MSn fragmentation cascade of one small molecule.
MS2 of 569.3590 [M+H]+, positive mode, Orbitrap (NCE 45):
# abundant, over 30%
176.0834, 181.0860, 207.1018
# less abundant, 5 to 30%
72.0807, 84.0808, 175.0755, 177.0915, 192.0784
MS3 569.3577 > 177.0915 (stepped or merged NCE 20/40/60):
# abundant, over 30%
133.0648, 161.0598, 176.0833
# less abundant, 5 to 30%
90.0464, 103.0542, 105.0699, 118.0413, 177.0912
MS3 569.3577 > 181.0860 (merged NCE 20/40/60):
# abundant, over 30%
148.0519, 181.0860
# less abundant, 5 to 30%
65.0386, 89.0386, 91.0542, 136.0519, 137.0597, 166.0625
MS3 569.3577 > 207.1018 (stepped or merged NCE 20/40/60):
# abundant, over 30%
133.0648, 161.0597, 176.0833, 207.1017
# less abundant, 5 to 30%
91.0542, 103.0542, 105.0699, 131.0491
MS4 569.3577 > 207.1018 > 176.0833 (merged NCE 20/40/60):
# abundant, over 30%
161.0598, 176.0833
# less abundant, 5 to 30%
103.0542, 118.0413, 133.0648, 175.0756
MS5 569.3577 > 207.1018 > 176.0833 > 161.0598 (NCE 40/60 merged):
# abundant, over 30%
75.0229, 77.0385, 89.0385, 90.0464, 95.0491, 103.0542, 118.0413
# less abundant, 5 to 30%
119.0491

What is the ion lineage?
C33H49N2O6+ -(C22H36N2O4)-> C11H13O2+
C33H49N2O6+ -(C23H36N2O3)-> C10H13O3+
C33H49N2O6+ -(C21H34N2O3)-> C12H15O3+ -(CH3O)-> C11H12O2+ -(CH3)-> C10H9O2+
Q: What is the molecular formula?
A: C33H48N2O6
Q: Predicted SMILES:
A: COc1cc(C=CCCCN2CCCN(CCCC=Cc3cc(OC)c(OC)c(OC)c3)CC2)cc(OC)c1OC
